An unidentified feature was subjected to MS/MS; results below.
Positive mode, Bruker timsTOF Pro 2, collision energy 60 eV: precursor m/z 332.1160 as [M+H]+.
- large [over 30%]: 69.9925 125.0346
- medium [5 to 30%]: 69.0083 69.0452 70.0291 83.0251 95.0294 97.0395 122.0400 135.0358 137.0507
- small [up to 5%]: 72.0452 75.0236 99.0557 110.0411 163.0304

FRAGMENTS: 125.0346 C5H5N2O2+; 95.0294 C6H4F+; 69.0083 C2HN2O+
FORMULA: C15H14FN5O3
RDBE: 11
SMILES: c1cc(F)ccc1-c1noc(C(C)NC(=O)Nc2cc(C)on2)n1
